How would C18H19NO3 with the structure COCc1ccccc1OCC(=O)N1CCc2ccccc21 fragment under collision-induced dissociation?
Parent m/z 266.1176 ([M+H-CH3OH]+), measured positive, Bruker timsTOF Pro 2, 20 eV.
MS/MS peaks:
high (> 30 %): [132.081 [C9H10N+]]
mid (5–30 %): [118.066 [C8H8N+]	121.066 [C8H9O+]	130.066 [C9H8N+]	160.077 [C10H10NO+]	238.124 [C16H16NO+]	266.118 [C17H16NO2+]]
low (≤ 5 %): [91.055 [C7H7+]]
CCS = 159.6
